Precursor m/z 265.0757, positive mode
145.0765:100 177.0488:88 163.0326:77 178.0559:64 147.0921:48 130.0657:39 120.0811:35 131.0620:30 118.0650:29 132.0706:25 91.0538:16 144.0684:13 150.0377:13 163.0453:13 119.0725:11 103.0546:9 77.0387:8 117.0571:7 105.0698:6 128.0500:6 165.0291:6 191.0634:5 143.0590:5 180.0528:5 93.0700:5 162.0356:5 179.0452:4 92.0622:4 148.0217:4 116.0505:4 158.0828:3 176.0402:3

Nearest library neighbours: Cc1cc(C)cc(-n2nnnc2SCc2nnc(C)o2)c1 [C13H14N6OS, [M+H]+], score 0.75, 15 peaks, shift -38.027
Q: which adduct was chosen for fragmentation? [M+H]+
What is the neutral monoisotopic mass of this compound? 264.0681
Formulas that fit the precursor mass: C11H12N4O2S (+1.2 ppm), C9H14FN2O4P (+3.4 ppm), C9H17N2O3PS (-5.0 ppm), C8H11ClF2N6 (-6.6 ppm); 30 CHNOPSFCl formulas within 10 ppm
Which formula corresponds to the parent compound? C11H12N4O2S
Which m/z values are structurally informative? 77.0387 = phenyl
Elucidated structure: Cc1ccc(C)c(-n2nnnc2SCC(=O)O)c1
Instrument: Bruker timsTOF Pro 2
Which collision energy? 40 eV
CCS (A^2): 155.5
